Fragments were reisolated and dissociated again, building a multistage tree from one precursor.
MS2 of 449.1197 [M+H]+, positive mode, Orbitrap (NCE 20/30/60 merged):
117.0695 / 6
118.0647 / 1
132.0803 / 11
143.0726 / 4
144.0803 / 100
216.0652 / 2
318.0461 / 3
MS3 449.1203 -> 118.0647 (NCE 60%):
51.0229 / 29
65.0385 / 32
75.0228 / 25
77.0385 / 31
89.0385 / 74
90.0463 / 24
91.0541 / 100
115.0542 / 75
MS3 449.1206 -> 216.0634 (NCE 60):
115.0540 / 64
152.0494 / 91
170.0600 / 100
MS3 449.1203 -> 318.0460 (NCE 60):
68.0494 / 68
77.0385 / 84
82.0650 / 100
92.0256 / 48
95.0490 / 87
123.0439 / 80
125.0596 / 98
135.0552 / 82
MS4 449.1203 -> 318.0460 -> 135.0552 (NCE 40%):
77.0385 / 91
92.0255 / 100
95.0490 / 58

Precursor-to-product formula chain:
C21H25N2O5S2+ -(C13H17NO5S2)-> C8H8N+
C21H25N2O5S2+ -(C9H9N)-> C12H16NO5S2+
Formula	C21H24N2O5S2
Smiles	COc1ccc(S(=O)(=O)C2CS(=O)(=O)CC2NCCc2c[nH]c3ccccc23)cc1
